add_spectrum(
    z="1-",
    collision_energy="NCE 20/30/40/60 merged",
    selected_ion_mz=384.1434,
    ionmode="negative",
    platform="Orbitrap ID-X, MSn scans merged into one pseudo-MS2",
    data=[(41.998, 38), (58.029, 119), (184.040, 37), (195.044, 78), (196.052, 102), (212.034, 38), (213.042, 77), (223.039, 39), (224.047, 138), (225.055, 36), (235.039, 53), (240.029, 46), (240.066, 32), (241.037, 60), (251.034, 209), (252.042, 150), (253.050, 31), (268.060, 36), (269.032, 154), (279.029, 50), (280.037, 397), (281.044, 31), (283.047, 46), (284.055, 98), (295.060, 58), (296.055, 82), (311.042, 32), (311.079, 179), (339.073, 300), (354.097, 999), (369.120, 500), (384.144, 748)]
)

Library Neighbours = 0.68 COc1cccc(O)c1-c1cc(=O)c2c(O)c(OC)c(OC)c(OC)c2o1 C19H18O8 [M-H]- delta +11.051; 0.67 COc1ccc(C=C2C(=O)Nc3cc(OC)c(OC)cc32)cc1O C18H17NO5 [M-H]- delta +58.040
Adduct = [M-H]-
Neutral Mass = 385.1525
Formula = C21H23NO6
Class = Hydrocarbon derivatives > Tropones
Np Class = Alkaloids; Tyrosine alkaloids
Smiles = COc1c(O)cc2c(c1OC)-c1ccc(OC)c(=O)cc1C(NC(C)=O)CC2
Name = 3-Desmethylcolchicine
Reported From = Colchicum autumnale, Colchicum robustum, among others
